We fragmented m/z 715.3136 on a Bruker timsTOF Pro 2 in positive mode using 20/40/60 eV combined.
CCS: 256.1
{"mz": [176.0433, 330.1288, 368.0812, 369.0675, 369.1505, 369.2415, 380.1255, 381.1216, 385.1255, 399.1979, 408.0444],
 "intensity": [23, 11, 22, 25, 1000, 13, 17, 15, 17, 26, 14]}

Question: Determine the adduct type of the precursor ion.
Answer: [2M+Na]+
Question: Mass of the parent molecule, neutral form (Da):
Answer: 346.1617
Question: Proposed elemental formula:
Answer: C15H21F3N4O2
Question: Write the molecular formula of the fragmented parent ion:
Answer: C30H42F6N8NaO4+
Question: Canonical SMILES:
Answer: COc1nn(C)cc1NC(=O)N1C2CCC1CC(CC(F)(F)F)C2
